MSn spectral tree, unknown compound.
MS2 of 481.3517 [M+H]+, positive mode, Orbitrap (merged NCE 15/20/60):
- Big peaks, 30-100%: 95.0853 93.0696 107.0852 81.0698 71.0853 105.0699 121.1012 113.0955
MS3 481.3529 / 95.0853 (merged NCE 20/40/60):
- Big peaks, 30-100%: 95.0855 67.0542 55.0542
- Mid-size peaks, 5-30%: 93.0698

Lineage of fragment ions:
C28H49O6+, minus C21H38O6 gives C7H11+
FORMULA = C28H48O6
CLASS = Steroids and steroid derivatives / Steroid lactones
NP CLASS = Terpenoids; Steroids
SMILES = CC(C)C(C)C(O)C(O)C(C)C1CCC2C3COC(=O)C4CC(O)C(O)CC4(C)C3CCC12C
